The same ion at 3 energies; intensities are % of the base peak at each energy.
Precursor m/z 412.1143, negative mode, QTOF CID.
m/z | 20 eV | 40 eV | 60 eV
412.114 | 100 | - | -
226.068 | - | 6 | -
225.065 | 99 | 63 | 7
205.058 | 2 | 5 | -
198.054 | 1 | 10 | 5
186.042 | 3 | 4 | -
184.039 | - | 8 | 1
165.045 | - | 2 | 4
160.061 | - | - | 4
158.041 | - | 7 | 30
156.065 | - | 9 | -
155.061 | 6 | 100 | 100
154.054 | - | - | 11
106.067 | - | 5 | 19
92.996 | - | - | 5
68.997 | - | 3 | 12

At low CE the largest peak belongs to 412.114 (C19H13F3N7O-); by high CE, 155.061 (C10H7N2-) is largest.
{"adduct": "[M-H]-", "fragments": "225.065 C11H8F3N2-, 155.061 C10H7N2-, 68.997 CF3-", "formula": "C19H14F3N7O", "smiles": "Cc1ccccc1-n1ncc(C(=O)Nc2ccc(-n3nccn3)nc2)c1C(F)(F)F"}
